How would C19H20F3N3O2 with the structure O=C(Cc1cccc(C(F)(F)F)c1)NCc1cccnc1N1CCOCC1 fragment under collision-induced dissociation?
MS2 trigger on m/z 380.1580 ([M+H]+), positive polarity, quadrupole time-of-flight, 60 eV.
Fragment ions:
masses = np.array([78.034,85.053,92.050,94.066,104.050,108.069,108.081,119.061,121.077,131.061,132.072,133.077,147.092,148.099,149.071,149.108,159.042,159.092,165.103,177.103])
heights = np.array([7,9,59,8,4,4,5,8,100,6,5,34,14,4,31,14,9,5,13,13])
ann = ["","C4H7NO+","C6H6N+","C6H8N+","C7H6N+","","C7H10N+","C7H7N2+","","","","C8H9N2+","C9H11N2+","C9H12N2+","C8H9N2O+","","C8H6F3+","","C9H13N2O+",""]
CCS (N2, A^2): 181.7
